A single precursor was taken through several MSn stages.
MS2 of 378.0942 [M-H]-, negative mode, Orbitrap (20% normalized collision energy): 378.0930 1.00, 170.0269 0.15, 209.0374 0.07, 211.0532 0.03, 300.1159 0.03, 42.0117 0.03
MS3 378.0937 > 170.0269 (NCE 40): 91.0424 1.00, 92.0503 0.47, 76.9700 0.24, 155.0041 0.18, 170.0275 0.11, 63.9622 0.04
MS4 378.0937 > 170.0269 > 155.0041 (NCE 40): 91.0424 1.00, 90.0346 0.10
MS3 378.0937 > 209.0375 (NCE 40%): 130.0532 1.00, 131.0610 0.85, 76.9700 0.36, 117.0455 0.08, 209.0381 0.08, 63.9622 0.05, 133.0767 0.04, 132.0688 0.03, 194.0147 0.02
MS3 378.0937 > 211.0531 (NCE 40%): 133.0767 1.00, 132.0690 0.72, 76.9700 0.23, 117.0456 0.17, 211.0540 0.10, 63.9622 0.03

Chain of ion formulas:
C17H20N3O3S2- -(C10H12N2OS)-> C7H8NO2S- -(CH3)-> C6H5NO2S-
C17H20N3O3S2- -(C8H11NOS)-> C9H9N2O2S-
C17H20N3O3S2- -(C8H9NOS)-> C9H11N2O2S-
1. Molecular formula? C17H21N3O3S2
2. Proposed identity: N-(4-{N-[(5-propyl-3-thienyl)carbonyl]ethanehydrazonoyl}phenyl)methanesulfonamide
3. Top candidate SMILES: CCCc1cc(C(=O)NN=C(C)c2ccc(NS(C)(=O)=O)cc2)cs1
